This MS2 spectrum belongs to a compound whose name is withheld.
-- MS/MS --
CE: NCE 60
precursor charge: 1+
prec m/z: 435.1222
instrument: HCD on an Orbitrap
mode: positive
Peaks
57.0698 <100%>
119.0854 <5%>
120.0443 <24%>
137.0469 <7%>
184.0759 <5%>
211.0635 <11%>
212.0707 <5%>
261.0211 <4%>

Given [M+H]+, one obtains M = 435.1222 - 1.0073 = 434.1149 Da.
137 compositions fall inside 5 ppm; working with C20H22N2O7S (+0.3 ppm; RDBE 11).
How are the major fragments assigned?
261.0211 C13H9O4S+, loss of C7H14N2O3
120.0443 C7H6NO+, loss of C13H17NO6S
119.0854 C9H11+, loss of C11H12N2O7S
57.0698 C4H9+, loss of C16H14N2O7S; butyl cation
Substructure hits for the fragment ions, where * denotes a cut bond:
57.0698 *C(C)(C)C
Record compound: Sivelestat [C20H22N2O7S] CC(C)(C)C(=O)Oc1ccc(S(=O)(=O)Nc2ccccc2C(=O)NCC(=O)O)cc1
